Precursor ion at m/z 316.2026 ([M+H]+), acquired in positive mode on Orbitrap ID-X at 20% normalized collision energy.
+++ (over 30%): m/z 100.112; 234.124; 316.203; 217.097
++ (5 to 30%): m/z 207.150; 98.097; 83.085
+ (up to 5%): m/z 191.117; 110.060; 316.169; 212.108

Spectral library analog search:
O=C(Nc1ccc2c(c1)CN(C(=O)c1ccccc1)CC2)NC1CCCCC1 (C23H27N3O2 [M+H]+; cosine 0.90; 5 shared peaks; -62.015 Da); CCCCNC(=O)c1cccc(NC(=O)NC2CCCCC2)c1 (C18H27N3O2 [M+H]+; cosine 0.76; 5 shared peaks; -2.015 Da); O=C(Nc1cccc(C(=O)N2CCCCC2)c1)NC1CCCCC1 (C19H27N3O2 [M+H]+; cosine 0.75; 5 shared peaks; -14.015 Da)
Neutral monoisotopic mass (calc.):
315.1947
Determine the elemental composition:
C18H25N3O2
Interpreted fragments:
234.124 C12H16N3O2+; 217.097 C12H13N2O2+; 100.112 C6H14N+; 98.097 C6H12N+; 83.085 C6H11+
SMILES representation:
Cc1ccc(NC(=O)NC2CCCCC2)cc1NC(=O)C1CC1
